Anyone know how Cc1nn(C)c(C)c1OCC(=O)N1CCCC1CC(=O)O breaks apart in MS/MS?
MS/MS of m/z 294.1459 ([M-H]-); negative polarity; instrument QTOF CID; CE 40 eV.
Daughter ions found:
| m/e | Abundance |
| --- | --- |
| 110.049 | 86 |
| 125.072 | 100 |
| 128.071 | 8 |
